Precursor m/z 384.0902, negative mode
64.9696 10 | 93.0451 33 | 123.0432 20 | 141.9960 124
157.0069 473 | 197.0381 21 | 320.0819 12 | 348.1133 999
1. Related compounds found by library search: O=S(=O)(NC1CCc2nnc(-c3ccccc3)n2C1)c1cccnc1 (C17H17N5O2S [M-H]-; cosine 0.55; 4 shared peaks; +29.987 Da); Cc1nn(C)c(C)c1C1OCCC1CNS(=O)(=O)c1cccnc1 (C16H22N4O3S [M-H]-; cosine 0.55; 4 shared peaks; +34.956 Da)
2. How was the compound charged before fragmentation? [M+Cl]-
3. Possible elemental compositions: C15H19N5O3S (-0.2 ppm), C13H21FN3O5P (+1.5 ppm), C12H23ClF3N3OS (+1.6 ppm), C10H22F3N5OS2 (-2.8 ppm), C12H17F6N3O2 (-4.9 ppm); 42 CHNOPSFCl formulas within 5 ppm
4. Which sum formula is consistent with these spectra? C15H19N5O3S
5. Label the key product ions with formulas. 348.1133 C15H18N5O3S-
6. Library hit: N-[1-(3-ETHOXYPYRAZIN-2-YL)PYRROLIDIN-3-YL]PYRIDINE-3-SULFONAMIDE
7. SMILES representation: CCOc1nccnc1N1CCC(NS(=O)(=O)c2cccnc2)C1
8. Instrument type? Orbitrap ID-X, MSn scans merged into one pseudo-MS2
9. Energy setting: stepped or merged NCE 15/20/40/60
